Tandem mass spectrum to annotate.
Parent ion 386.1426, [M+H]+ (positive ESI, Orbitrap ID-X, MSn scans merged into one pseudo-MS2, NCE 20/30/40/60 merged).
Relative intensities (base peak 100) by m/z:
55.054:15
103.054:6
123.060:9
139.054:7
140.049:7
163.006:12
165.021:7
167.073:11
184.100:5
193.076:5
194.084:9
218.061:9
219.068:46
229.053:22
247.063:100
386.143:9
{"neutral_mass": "385.1357", "fragments": "247.063 C13H12ClN2O+, 229.053 C13H10ClN2+, 219.068 C12H12ClN2+, 163.006 C8H4ClN2+, 55.054 C4H7+", "formula": "C21H21ClFN3O", "rdbe": "12", "groups": "amide; aniline nitrogen; nitrile; benzene ring; piperidine; aryl fluoride; aryl chloride", "smiles": "N#Cc1cc(Cl)ccc1N1CCC(C(=O)NCCc2ccccc2F)CC1"}
